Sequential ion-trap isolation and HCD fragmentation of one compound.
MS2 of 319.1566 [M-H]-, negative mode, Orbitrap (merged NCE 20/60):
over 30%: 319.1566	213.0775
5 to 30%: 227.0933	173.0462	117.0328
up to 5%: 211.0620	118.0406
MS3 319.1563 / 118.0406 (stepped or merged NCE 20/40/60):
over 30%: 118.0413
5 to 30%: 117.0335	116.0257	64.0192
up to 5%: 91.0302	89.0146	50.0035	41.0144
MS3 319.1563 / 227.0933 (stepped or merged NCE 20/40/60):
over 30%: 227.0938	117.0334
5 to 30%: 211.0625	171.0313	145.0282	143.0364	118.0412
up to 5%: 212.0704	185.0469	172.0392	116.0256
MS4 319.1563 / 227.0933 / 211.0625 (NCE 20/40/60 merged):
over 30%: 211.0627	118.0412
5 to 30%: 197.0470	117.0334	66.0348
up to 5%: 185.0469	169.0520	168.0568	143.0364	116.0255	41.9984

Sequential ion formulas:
C19H19N4O-, minus C13H15NO gives C6H4N3-
C19H19N4O-, minus C7H8 gives C12H11N4O-, minus CH4 gives C11H7N4O-
{"formula": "C19H20N4O", "smiles": "CC1CN(C(=O)c2cnc3nc[nH]c3c2)CCC1c1ccccc1"}
